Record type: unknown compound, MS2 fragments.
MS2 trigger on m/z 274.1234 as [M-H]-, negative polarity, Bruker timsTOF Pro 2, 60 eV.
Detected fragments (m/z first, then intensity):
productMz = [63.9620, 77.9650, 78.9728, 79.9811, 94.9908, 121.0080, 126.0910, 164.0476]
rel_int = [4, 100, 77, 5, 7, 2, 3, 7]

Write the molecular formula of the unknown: C11H21N3O3S. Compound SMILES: NS(=O)(=O)N1CCN(C(=O)CC2CCCC2)CC1.
